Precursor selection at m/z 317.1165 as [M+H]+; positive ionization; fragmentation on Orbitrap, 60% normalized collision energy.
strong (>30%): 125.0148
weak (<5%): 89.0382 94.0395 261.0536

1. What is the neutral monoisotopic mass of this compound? 316.1091
2. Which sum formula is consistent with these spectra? C16H17ClN4O
3. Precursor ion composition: C16H18ClN4O+
4. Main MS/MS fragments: 125.0148 C7H6Cl+
5. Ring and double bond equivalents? 10
6. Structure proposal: c1ccc(Cn2cnc3c(cnn3C(C)(C)C)c2=O)c(Cl)c1
